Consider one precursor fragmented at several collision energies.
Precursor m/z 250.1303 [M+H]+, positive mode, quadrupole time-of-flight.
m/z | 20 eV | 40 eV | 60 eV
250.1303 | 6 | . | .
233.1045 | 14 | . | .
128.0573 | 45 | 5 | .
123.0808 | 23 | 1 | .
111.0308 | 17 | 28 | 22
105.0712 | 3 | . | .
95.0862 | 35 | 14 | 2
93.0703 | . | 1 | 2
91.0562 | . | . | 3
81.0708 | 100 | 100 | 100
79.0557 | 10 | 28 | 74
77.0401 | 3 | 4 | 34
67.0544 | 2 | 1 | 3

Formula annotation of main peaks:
233.1045 C11H13N4O2+, 128.0573 C3H6N5O+, 123.0808 C8H11O+, 111.0308 C3H3N4O+, 95.0862 C7H11+, 81.0708 C6H9+, 79.0557 C6H7+, 77.0401 C6H5+
Neutral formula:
C11H15N5O2
Connectivity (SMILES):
NC(=O)c1[nH]nnc1NC(=O)CC1C=CCCC1
Compound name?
4-[2-(cyclohex-2-en-1-yl)acetamido]-1H-1,2,3-triazole-5-carboxamide
